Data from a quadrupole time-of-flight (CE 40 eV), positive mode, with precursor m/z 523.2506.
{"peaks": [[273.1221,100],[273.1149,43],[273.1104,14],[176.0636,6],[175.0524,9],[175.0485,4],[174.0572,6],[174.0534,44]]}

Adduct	[2M+Na]+
Formula	C13H18N2O3
Fragments	273.1221 C13H18N2NaO3+, 175.0485 C7H8N2NaO2+
Name	(2R)-2-[(4-ethylpyridin-2-yl)formamido]-3-methylbutanoic acid
Smiles	CCc1ccnc(C(=O)NC(C(=O)O)C(C)C)c1
